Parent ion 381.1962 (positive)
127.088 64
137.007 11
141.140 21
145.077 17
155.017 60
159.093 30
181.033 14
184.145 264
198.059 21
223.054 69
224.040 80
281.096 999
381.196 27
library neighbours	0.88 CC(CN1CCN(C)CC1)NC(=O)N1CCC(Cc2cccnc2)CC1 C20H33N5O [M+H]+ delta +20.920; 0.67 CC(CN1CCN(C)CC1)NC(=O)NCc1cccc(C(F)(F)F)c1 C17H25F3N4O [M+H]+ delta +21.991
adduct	[M+H]+
candidate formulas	C18H28N4O3S (+1.9 ppm), C17H33ClN2O3S (-2.9 ppm), C19H29N2O4P (+6.4 ppm); 64 CHNOPSFCl formulas within 10 ppm
formula	C18H28N4O3S
smiles	N1(CC(C)NC(=O)N2CCS(=O)(=O)c3ccccc3C2)CCN(C)CC1
instrument	Bruker timsTOF Pro 2
collision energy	40 eV
ccs	182.4
